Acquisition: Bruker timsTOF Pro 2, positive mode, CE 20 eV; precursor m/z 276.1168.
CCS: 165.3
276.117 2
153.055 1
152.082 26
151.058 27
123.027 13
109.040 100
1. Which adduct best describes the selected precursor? [M+H]+
2. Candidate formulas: C9H20F2NO4P (-1.0 ppm), C14H17N3OS (+1.1 ppm), C10H20ClF2NO3 (-1.7 ppm); 25 CHNOPSFCl formulas within 10 ppm
3. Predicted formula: C14H17N3OS
4. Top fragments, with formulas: 152.082 C7H10N3O+, 151.058 C9H11S+, 123.027 C7H7S+, 109.040 C5H5N2O+
5. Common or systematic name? 1-methyl-N-{2-[(4-methylphenyl)sulfanyl]ethyl}-1H-pyrazole-4-carboxamide
6. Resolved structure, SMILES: Cc1ccc(SCCNC(=O)c2cnn(C)c2)cc1
